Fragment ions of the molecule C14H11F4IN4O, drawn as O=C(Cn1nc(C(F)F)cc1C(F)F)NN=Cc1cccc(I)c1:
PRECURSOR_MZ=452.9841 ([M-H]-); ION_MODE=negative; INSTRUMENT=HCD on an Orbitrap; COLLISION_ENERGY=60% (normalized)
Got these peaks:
41.998 3% CNO-
50.003 5%
126.904 17% I-
137.014 3%
147.016 100% C5H2F3N2-
164.025 7%
167.022 38% C5H3F4N2-
187.011 9%
